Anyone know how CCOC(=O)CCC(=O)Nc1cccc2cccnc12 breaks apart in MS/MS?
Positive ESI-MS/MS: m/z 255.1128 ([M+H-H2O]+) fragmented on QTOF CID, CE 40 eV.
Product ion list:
101.039	5
116.047	2
128.050	13
128.056	8
129.058	39
144.069	4
145.077	57
155.050	3
157.075	5
181.077	100
209.107	3
